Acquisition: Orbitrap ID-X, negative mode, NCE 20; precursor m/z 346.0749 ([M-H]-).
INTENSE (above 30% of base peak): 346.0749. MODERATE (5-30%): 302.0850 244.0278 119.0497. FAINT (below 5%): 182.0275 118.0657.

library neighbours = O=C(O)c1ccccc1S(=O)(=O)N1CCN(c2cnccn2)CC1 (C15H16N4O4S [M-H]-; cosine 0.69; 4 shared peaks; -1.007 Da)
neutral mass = 347.0827
formula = C17H17NO5S
fragments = 302.0850 C16H16NO3S-; 119.0497 C8H7O-
rdbe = 10
smiles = O=C(O)c1cccc(CCNS(=O)(=O)c2ccc3c(c2)CCO3)c1
